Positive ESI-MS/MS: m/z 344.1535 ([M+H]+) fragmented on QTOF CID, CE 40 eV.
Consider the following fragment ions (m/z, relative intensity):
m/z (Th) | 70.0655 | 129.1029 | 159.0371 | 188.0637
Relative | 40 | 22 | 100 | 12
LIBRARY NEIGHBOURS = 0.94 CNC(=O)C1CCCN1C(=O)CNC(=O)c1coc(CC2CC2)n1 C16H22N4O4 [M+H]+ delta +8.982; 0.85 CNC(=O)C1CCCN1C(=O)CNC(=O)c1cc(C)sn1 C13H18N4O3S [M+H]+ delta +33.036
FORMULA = C14H19F2N5O3
GROUPS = amide; pyrrolidine; pyrazole
SMILES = CNC(=O)C1CCCN1C(=O)CNC(=O)c1cc(C(F)F)n(C)n1
NAME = 5-(difluoromethyl)-1-methyl-N-{2-[2-(methylcarbamoyl)pyrrolidin-1-yl]-2-oxoethyl}-1H-pyrazole-3-carboxamide
